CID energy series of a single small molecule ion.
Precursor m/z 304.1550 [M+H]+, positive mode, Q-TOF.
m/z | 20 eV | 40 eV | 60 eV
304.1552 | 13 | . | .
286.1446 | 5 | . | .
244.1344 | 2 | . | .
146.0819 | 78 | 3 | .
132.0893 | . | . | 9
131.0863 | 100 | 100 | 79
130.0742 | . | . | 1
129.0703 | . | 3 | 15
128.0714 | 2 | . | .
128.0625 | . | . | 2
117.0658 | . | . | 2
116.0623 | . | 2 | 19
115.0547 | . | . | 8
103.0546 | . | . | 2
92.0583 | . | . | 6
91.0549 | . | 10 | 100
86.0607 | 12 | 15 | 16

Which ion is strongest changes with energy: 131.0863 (C10H11+) at the low end, 91.0549 (C7H7+) at the high end.
FRAGMENTS	146.0819 C6H12NO3+, 131.0863 C10H11+, 129.0703 C10H9+, 116.0623 C9H8+, 91.0549 C7H7+, 86.0607 C4H8NO+
FORMULA	C17H21NO4
SMILES	O=C(O)CC1COCCN1C(=O)C1CCCc2ccccc21
NAME	2-[4-(1,2,3,4-tetrahydronaphthalene-1-carbonyl)morpholin-3-yl]acetic acid
